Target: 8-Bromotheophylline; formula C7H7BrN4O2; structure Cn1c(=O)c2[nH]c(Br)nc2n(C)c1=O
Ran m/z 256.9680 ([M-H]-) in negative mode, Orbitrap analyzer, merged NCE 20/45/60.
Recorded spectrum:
64.006   2 / 78.918   40 <Br-> / 171.951   5 / 199.945   25 / 241.943   31 <C6H3BrN4O2-> /
256.967   100 <C7H6BrN4O2->
